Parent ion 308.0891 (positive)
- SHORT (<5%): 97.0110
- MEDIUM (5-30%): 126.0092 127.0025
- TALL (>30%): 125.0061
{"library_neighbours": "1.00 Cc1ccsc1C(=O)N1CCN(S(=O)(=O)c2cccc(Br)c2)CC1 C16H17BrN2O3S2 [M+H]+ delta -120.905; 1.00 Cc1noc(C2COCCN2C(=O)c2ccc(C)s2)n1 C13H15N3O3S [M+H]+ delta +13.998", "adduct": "[M+H]+", "candidate_formulas": "C7H19Cl2N5O4 (+1.3 ppm), C12H18ClNO6 (-1.4 ppm), C14H17N3OS2 (+1.7 ppm), C13H13N3O6 (+4.5 ppm), C8H20Cl2FN5S (+5.8 ppm); 57 CHNOPSFCl formulas within 10 ppm", "formula": "C14H17N3OS2", "fragments": "125.0061 C6H5OS+, 97.0110 C5H5S+", "smiles": "Cc1csc(N2CCN(C(=O)c3sccc3C)CC2)n1", "name": "1-(4-methyl-1,3-thiazol-2-yl)-4-(3-methylthiophene-2-carbonyl)piperazine", "instrument": "Bruker timsTOF Pro 2", "collision_energy": "40 eV", "ccs": "167.9"}
